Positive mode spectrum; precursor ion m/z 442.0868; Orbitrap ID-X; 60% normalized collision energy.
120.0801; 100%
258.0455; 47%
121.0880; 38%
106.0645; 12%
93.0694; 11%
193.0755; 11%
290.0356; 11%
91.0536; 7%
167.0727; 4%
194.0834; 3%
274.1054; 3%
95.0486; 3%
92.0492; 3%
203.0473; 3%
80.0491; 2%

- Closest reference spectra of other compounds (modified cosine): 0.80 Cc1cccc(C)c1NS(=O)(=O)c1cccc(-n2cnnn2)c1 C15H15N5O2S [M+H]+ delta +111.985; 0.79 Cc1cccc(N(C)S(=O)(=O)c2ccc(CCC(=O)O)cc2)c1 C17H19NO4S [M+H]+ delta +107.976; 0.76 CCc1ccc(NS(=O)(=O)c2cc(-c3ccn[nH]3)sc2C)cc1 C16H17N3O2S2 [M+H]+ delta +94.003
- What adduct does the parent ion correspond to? [M+H]+
- Monoisotopic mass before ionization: 441.0817
- Formulas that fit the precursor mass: C17H12F5N7S (0.0 ppm), C19H10F3N7O3 (-0.4 ppm), C27H12ClN5 (+3.2 ppm), C15H18ClF6NO5 (+4.0 ppm), C21H19N3O4S2 (-4.9 ppm); 144 CHNOPSFCl formulas within 5 ppm
- Chemical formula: C21H19N3O4S2
- Common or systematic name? N-(2,5-dimethylphenyl)-4-[(1,1-dioxido-1,2-benzisothiazol-3-yl)amino]benzenesulfonamide
- Resolved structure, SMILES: Cc1ccc(C)c(NS(=O)(=O)c2ccc(NC3=NS(=O)(=O)c4ccccc43)cc2)c1
